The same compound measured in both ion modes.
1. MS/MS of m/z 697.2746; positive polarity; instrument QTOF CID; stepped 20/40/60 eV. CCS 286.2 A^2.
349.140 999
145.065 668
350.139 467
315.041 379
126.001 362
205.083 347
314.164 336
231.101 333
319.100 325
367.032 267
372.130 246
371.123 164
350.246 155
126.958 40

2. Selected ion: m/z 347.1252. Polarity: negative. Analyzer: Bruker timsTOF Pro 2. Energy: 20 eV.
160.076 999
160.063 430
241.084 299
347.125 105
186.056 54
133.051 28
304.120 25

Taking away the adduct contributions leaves 348.1337 from 697.2746 as [2M+H]+; 348.1325 from 347.1252 as [M-H]-.
- Formula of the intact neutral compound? C18H16N6O2
- What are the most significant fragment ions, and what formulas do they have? from the [M-H]- precursor, 186.056 C11H8NO2-; 160.076 C10H10NO-; 160.063 C7H6N5-
- Connectivity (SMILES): CC(NC(=O)Nc1cnn(-c2ncccn2)c1)c1cc2ccccc2o1
